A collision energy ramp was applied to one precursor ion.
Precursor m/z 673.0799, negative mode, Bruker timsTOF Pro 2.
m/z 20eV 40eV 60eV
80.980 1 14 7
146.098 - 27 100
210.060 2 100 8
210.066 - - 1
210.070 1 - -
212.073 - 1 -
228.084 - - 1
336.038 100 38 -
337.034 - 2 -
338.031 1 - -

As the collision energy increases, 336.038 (C15H14NO4S2-) gives way to 146.098 (C10H12N-) as the dominant ion.
Adduct	[2M-H]-
Formula	C15H15NO4S2
Smiles	CC1CCN(S(=O)(=O)c2cc(C(=O)O)cs2)c2ccccc21
